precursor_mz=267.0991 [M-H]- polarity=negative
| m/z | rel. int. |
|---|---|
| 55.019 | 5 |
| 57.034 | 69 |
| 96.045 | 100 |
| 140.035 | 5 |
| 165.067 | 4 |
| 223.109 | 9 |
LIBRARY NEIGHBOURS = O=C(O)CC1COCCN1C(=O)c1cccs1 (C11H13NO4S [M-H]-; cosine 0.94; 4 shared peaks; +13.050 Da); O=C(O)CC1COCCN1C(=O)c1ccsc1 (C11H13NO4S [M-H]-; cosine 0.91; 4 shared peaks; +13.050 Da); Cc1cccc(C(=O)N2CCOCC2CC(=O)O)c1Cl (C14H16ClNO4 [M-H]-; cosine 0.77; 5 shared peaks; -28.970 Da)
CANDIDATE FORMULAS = C18H14F2 (+0.1 ppm), C12H16N2O5 (+1.7 ppm), C13H12N6O (-3.3 ppm), C15H15F3O (-4.2 ppm), C10H21O6P (-4.5 ppm); 13 CHNOPSFCl formulas within 5 ppm
FORMULA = C12H16N2O5
FRAGMENTS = 223.109 C11H15N2O3-; 96.045 C5H6NO-; 57.034 C3H5O-
NEUTRAL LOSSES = CO2 (carbon dioxide) to 223.109
SMILES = Cc1nc(C)c(C(=O)N2CCOCC2CC(=O)O)o1
INSTRUMENT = Orbitrap ID-X
COLLISION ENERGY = NCE 30
